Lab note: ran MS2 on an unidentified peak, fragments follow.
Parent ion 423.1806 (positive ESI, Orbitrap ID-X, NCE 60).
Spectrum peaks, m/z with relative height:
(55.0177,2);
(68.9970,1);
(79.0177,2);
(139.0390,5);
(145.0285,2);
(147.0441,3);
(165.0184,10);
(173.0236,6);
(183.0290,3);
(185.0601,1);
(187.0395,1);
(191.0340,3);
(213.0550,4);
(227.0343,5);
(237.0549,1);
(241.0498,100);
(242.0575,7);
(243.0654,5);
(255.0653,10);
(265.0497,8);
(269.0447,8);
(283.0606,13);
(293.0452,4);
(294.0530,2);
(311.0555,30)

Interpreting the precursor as [M+H]+ gives M = 423.1806 - 1.0073, i.e. 422.1733 Da.
Entry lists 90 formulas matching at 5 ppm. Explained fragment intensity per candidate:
C18H26N6O4S -0.7 ppm, 92%
C25H26O6 +0.9 ppm, 100%
C23H28F2O3S +1.4 ppm, 99%
The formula C25H26O6 best accounts for the observed fragments, at +0.9 ppm and RDBE 13.
Interpreting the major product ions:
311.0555 C17H11O6+, loss of C8H16
283.0606 C16H11O5+, loss of C9H16O
269.0447 C15H9O5+, loss of C10H18O
265.0497 C16H9O4+, loss of C9H18O2
255.0653 C15H11O4+, loss of C10H16O2
242.0575 C14H10O4+, loss of C11H17O2
241.0498 C14H9O4+, loss of C11H18O2
Fragment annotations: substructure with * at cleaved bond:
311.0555 *Cc1c(-c2ccc(O)cc2O)oc2c(C*)c(O)cc(O)c2c1=O
Chemical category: Phenylpropanoids and polyketides > Flavonoids > Flavones
Source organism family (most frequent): Moraceae
Answer: Mulberrin; C25H26O6; CC(C)=CCc1c(-c2ccc(O)cc2O)oc2c(CC=C(C)C)c(O)cc(O)c2c1=O
